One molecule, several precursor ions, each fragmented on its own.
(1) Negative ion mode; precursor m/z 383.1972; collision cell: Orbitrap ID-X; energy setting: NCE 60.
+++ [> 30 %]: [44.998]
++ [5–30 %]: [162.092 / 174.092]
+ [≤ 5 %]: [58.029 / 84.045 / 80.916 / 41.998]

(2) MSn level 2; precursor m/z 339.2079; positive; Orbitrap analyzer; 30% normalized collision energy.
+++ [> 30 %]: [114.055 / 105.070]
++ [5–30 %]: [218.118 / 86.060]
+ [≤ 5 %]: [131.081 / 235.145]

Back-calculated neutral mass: 338.1990 from 383.1972 as [M+HCOO]-, 338.2006 from 339.2079 as [M+H]+.
FORMULA: C21H26N2O2
FRAGMENTS: from the [M+H]+ precursor, 218.118 C13H16NO2+; 131.081 C5H11N2O2+; 114.055 C5H8NO2+; 105.070 C8H9+; 86.060 C4H8NO+
SMILES: CC(NC(=O)CCCC(=O)NC(C)c1ccccc1)c1ccccc1
NAME: N,N'-bis(1-phenylethyl)pentanediamide
